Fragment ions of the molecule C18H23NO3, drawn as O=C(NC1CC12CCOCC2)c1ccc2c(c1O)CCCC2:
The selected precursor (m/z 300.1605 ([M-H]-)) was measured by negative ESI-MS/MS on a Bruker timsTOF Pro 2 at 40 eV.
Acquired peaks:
strong (>30%): 147.0816 [C10H11O-] 172.0767 [C11H10NO-] 190.0872 [C11H12NO2-] 300.1621 [C18H22NO3-]
medium (5-30%): 119.0504 [C8H7O-] 145.0658 [C10H9O-] 146.0740 [C10H10O-] 175.0754 [C11H11O2-] 202.0870 [C12H12NO2-] 270.1506 [C17H20NO2-]
weak (<5%): 174.0681 [C11H10O2-] 201.0788 [C12H11NO2-] 243.1369 [C16H19O2-] 273.1498 [C17H21O3-]
Collision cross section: 178.5
